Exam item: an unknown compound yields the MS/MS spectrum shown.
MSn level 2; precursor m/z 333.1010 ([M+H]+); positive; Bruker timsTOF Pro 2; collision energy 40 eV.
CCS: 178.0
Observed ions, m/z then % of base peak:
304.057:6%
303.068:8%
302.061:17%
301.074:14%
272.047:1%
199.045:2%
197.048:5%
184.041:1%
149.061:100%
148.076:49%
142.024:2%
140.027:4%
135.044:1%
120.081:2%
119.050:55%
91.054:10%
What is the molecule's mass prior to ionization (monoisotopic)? 332.0928
Formula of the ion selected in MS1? C17H18ClN2O3+
Which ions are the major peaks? 301.074 C16H14ClN2O2+, 197.048 C9H10ClN2O+, 149.061 C9H9O2+, 148.076 C9H10NO+, 140.027 C7H7ClN+, 119.050 C8H7O+, 91.054 C7H7+
Which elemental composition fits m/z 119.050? C8H7O+
What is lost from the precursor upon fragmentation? CH4O (methanol) to 301.074
Fingerprint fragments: 91.054 = benzyl/tropylium
Which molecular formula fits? C17H17ClN2O3
Hydrogen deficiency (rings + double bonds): 10
Functional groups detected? ester; amide; methoxy; aniline nitrogen; benzene ring; aryl chloride
SMILES: CNC(=O)c1ccc(NCc2cccc(C(=O)OC)c2)cc1Cl
